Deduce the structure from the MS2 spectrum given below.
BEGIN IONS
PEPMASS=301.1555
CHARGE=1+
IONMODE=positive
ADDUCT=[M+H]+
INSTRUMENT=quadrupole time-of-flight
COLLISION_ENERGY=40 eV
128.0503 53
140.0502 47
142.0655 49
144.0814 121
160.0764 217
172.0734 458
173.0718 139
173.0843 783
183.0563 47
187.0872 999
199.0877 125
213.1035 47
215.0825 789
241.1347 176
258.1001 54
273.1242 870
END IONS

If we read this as [M+H]+, the neutral should be 301.1555 - 1.0073 = 300.1482 Da.
Searched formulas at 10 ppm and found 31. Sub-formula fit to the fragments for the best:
C8H22FN6O3P +2.4 ppm, 74%
C17H20N2O3 +2.8 ppm, 91%
C9H24N4O5S +4.9 ppm, 67%
C10H17FN8O2 +7.9 ppm, 85%
Formula C17H20N2O3 matches the most product ion signal (+2.8 ppm, 9 rings plus double bonds).
My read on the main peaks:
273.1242 C15H17N2O3+, loss of ethylene (C2H4)
241.1347 C15H17N2O+, loss of C2H4O2
215.0825 C12H11N2O2+, loss of C5H10O
187.0872 C11H11N2O+, loss of C6H10O2
173.0843 C11H11NO+, loss of C6H10NO2
173.0718 C10H9N2O+, loss of C7H12O2
160.0764 C10H10NO+, loss of C7H11NO2
Fragment-to-structure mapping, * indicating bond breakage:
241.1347 *c1cc(CNC(=O)C2(*)CCC2)c2ccccc2n1
215.0825 *C(=O)NCc1cc(OC)nc2ccccc12
187.0872 *NCc1cc(OC)nc2ccccc12
173.0843 *Cc1cc(OC)nc2ccccc12
Spectrum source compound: COc1cc(CNC(=O)C2(OC)CCC2)c2ccccc2n1, C17H20N2O3.
